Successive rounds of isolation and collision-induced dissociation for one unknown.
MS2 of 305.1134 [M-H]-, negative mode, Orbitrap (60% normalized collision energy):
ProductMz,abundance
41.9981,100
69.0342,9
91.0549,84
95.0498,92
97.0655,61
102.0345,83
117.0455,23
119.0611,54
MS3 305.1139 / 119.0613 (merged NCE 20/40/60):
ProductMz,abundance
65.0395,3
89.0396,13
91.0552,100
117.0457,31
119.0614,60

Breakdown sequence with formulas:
C15H17N2O5-, minus C8H10O5 gives C7H7N2-
{"formula": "C15H18N2O5", "class": "Benzoic acids and derivatives", "smiles": "O=C(O)CCCCCC(=O)NN=Cc1ccccc1C(=O)O", "name": "IDE1"}
